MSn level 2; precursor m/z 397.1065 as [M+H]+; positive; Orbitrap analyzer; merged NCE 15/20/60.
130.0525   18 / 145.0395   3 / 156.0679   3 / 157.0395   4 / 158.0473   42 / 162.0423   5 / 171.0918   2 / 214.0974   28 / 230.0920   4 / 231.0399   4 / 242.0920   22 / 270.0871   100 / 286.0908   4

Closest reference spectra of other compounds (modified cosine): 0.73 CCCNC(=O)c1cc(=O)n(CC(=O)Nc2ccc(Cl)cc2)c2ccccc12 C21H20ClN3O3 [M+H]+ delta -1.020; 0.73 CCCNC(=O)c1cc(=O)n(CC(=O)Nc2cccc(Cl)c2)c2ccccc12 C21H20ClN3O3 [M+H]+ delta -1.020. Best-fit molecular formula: C20H17ClN4O3. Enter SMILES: O=C(Cn1c(=O)cnc2cc(C(=O)NC3CC3)ccc21)Nc1ccc(Cl)cc1.
